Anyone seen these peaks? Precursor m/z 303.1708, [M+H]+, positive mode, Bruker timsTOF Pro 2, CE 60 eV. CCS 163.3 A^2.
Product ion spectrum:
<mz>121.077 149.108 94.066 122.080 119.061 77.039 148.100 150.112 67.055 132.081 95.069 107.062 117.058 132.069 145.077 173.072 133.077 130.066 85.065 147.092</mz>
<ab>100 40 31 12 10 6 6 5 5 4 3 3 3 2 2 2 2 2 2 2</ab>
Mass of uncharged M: 302.1630
Can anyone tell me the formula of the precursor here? C17H23N2O3+
Which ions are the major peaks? 149.108 C9H13N2+, 148.100 C9H12N2+, 132.081 C9H10N+, 121.077 C7H9N2+, 119.061 C7H7N2+, 94.066 C6H8N+, 77.039 C6H5+, 67.055 C5H7+
Any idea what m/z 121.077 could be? C7H9N2+
The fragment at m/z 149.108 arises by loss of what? C8H10O3
So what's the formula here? C17H22N2O3
Q: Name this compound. 1-[5-(oxane-3-carbonyl)-2,3,4,5-tetrahydro-1H-1,5-benzodiazepin-1-yl]ethan-1-one
Compound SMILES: CC(=O)N1CCCN(C(=O)C2CCCOC2)c2ccccc21
